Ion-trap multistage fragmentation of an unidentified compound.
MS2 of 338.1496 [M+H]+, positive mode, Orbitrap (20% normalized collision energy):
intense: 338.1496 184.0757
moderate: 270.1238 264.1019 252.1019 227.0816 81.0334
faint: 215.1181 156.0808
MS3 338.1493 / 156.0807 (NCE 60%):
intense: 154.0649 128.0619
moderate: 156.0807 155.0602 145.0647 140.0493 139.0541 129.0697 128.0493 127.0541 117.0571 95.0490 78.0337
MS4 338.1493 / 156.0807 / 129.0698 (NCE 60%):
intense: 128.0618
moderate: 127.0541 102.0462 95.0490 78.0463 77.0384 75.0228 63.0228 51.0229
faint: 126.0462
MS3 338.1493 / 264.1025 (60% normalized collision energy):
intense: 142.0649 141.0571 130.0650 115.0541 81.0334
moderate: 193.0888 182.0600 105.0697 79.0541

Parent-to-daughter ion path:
C19H20N3O3+, minus C8H10N2O3 gives C11H10N+, minus CHN gives C10H9+
{"formula": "C19H19N3O3", "smiles": "n1cccc(CN(C)C(=O)NCc2ccco2)c1Oc1ccccc1", "name": "3-[(FURAN-2-YL)METHYL]-1-METHYL-1-[(2-PHENOXYPYRIDIN-3-YL)METHYL]UREA"}
